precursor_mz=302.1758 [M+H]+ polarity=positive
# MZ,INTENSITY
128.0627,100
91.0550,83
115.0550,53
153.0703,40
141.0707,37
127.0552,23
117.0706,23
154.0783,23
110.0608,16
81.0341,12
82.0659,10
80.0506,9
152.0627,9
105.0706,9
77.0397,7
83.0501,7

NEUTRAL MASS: 301.1678
FORMULA: C18H23NO3
FRAGMENTS: 154.0783 C12H10+, 153.0703 C12H9+, 141.0707 C11H9+, 128.0627 C10H8+, 127.0552 C10H7+, 117.0706 C9H9+, 115.0550 C9H7+, 91.0550 C7H7+
RDBE: 8
SMILES: O=C(C1CC(O)C1)N1CC2(CCOCC2)C1c1ccccc1
INSTRUMENT: Bruker timsTOF Pro 2
COLLISION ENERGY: 60 eV
CCS: 172.4
